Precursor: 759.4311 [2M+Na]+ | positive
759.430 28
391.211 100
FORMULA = C21H28N4O2
PRECURSOR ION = C42H56N8NaO4+
FRAGMENTS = 391.211 C21H28N4NaO2+
RDBE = 10
INSTRUMENT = Bruker timsTOF Pro 2
COLLISION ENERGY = 20 eV
CCS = 270.4
